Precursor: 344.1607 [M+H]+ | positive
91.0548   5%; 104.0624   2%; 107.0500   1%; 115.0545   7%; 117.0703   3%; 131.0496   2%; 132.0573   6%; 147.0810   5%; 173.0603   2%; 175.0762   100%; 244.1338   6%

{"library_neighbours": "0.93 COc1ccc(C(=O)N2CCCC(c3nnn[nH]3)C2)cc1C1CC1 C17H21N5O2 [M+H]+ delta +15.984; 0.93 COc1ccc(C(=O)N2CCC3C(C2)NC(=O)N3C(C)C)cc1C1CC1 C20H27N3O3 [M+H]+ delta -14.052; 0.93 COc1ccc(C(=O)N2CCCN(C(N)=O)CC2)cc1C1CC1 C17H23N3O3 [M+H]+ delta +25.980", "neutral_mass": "343.1532", "candidate_formulas": "C18H21N3O4 (+0.6 ppm), C15H28ClF2NOS (-4.1 ppm), C14H27ClFNO5 (-8.0 ppm); 52 CHNOPSFCl formulas within 10 ppm", "formula": "C18H21N3O4", "fragments": "244.1338 C15H18NO2+; 175.0762 C11H11O2+; 147.0810 C10H11O+; 132.0573 C7H6N3+; 115.0545 C9H7+; 91.0548 C7H7+", "smiles": "COc1ccc(C(=O)NC2COCC2Oc2cn[nH]c2)cc1C1CC1", "instrument": "Bruker timsTOF Pro 2", "collision_energy": "40 eV", "ccs": "181.6"}
